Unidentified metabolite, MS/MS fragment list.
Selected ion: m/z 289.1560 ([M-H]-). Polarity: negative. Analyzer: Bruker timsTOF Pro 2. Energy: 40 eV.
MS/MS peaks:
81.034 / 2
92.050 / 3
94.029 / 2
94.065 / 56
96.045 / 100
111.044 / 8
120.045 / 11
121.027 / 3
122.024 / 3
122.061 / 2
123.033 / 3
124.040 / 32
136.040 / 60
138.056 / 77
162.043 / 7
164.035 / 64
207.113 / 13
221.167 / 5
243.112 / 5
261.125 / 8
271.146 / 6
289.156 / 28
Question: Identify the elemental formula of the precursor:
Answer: C16H21N2O3-
Question: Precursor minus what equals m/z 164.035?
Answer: C8H15N
Question: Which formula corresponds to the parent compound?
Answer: C16H22N2O3
Question: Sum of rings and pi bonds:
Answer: 7
Question: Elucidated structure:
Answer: Cc1cc(O)cc(=O)n1CC(=O)NCC1(C2CC2)CCC1
Question: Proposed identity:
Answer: N-[(1-cyclopropylcyclobutyl)methyl]-2-(4-hydroxy-6-methyl-2-oxo-1,2-dihydropyridin-1-yl)acetamide
